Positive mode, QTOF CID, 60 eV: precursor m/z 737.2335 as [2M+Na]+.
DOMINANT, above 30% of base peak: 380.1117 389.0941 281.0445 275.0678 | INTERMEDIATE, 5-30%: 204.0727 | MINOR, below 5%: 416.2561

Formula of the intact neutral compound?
C20H15N5O2
Note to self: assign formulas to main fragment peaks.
380.1117 C20H15N5NaO2+
Which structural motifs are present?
amide, benzene ring, pyrazole, pyrimidine
Structure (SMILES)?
NC(=O)c1cnn2c(C(=O)Nc3ccccc3-c3ccccc3)ccnc12
